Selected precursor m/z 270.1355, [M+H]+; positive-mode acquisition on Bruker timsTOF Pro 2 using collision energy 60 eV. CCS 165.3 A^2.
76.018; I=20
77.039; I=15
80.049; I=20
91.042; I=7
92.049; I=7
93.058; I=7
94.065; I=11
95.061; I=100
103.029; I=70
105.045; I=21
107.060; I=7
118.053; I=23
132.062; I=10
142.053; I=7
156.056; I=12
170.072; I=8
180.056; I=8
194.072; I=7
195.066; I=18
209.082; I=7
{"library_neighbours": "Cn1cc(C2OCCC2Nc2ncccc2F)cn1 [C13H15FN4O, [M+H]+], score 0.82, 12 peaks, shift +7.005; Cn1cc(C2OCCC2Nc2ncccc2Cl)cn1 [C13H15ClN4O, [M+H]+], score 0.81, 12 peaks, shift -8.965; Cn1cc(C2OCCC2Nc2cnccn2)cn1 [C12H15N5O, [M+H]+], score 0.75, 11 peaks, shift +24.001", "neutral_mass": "269.1277", "formula": "C14H15N5O", "groups": "nitrile, pyridine, pyrazole", "smiles": "C1COC(c2cnn(C)c2)C1Nc1cc(C#N)ccn1"}
